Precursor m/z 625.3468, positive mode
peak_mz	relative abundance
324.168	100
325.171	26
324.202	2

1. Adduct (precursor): [2M+Na]+
2. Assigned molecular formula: C17H23N3O2
3. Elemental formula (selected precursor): C34H46N6NaO4+
4. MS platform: Bruker timsTOF Pro 2
5. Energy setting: 60 eV
6. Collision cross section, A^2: 247.1
